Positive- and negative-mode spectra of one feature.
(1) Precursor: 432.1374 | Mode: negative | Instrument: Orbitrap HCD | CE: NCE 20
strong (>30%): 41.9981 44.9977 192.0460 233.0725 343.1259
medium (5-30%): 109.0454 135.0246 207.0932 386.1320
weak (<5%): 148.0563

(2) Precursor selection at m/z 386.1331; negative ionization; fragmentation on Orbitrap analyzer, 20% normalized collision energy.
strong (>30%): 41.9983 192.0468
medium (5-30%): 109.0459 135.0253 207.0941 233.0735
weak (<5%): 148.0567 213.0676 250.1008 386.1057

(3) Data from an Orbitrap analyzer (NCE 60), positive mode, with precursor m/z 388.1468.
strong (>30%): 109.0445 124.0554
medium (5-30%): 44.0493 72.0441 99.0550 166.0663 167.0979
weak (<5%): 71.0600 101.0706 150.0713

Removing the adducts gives 387.1392 from 432.1374 as [M+HCOO]-, 387.1404 from 386.1331 as [M-H]-, 387.1395 from 388.1468 as [M+H]+.
FORMULA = C20H19F2N3O3
FRAGMENTS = from the [M+HCOO]- precursor, 386.1320 C20H18F2N3O3-; 343.1259 C19H17F2N2O2-; 135.0246 C8H4FO-; 109.0454 C7H6F-; 41.9981 CNO-
SMILES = O=C(Cc1cccc(F)c1)NCC(=O)N1CCNC(=O)C1c1ccccc1F
